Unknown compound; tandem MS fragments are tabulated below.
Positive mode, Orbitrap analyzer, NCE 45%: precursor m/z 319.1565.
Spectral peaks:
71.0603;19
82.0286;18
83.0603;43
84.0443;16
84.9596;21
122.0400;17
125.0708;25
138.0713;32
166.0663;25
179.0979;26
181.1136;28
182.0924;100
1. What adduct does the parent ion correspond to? [M+H]+
2. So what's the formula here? C16H19FN4O2
3. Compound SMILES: Cn1c(N2CCN(c3ccccc3F)CC2)cc(=O)n(C)c1=O
